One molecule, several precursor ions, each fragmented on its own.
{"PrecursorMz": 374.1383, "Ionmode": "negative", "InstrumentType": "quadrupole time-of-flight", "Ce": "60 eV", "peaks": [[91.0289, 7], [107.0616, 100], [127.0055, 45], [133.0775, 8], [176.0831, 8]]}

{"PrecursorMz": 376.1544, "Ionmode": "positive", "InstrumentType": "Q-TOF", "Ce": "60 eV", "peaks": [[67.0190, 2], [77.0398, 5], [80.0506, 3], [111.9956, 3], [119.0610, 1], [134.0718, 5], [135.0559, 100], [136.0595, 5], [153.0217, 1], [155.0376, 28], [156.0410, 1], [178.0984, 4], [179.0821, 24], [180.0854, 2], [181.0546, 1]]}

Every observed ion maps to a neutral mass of 375.1456 from 374.1383 as [M-H]-; 375.1471 from 376.1544 as [M+H]+.
formula	C18H22ClN5O2
fragments	from the [M+H]+ precursor, 179.0821 C9H11N2O2+; 155.0376 C7H8ClN2+; 135.0559 C7H7N2O+; 134.0718 C7H8N3+
smiles	CC1Cc2c(C(=O)N3CCN(c4ccc(Cl)cn4)CC3)n[nH]c2C(C)O1
name	rac-1-(5-chloropyridin-2-yl)-4-[(5R,7S)-5,7-dimethyl-1H,4H,5H,7H-pyrano[3,4-c]pyrazole-3-carbonyl]piperazine
